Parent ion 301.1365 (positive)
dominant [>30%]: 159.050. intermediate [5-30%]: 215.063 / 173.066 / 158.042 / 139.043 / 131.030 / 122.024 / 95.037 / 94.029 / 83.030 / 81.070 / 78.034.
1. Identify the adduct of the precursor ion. [M+H]+
2. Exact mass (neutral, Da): 300.1285
3. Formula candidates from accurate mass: C14H18F2N2O3 (+2.2 ppm), C8H19F2N6O2P (+5.7 ppm), C11H22F2N2O3S (-9.0 ppm); 37 CHNOPSFCl formulas within 10 ppm
4. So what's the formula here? C14H18F2N2O3
5. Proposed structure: CC1(C)C(O)CCN1C(=O)c1ccnc(OCC(F)F)c1
6. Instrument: Bruker timsTOF Pro 2
7. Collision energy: 60 eV
8. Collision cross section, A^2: 171.5
